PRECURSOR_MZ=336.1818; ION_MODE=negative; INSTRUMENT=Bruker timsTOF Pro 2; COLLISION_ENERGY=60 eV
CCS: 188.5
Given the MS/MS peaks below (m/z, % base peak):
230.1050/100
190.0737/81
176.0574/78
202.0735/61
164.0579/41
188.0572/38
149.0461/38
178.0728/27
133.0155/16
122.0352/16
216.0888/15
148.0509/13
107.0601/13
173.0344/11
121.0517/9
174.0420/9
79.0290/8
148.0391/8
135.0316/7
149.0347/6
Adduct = [M-H]-
Precursor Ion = C19H22N5O-
Formula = C19H23N5O
Rdbe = 11
Smiles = Cc1ccc(CC2CCCN(c3nc4c(cnn4C)c(=O)[nH]3)C2)cc1
